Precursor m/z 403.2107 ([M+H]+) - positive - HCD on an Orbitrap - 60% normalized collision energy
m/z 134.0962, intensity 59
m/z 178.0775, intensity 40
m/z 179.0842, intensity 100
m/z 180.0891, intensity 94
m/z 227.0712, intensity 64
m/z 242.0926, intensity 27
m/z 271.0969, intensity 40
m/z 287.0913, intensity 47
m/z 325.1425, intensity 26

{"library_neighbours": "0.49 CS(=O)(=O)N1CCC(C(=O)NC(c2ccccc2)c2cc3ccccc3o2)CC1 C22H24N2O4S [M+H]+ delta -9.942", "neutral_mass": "402.2042", "candidate_formulas": "C23H30O6 (-2.0 ppm), C14H32FN4O6P (-2.3 ppm), C12H32ClN8O3P (+2.7 ppm), C18H34Cl2F2N2O (+4.5 ppm), C19H26N6O4 (+4.6 ppm); 49 CHNOPSFCl formulas within 5 ppm", "formula": "C23H30O6", "fragments": "325.1425 C20H21O4+; 287.0913 C16H15O5+; 271.0969 C16H15O4+; 242.0926 C15H14O3+", "class": "Hydrolyzable tannins", "np_class": "Shikimates and Phenylpropanoids; Lignans", "smiles": "COc1cc2c(c(O)c1OC)-c1c(cc(OC)c(OC)c1OC)CC(C)C(C)C2", "name": "Schisanhenol"}
